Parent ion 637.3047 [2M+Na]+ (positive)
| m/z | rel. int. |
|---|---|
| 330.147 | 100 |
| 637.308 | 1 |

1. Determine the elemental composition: C20H21NO2
2. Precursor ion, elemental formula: C40H42N2NaO4+
3. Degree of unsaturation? 11
4. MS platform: Bruker timsTOF Pro 2
5. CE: 20 eV
6. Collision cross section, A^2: 238.9
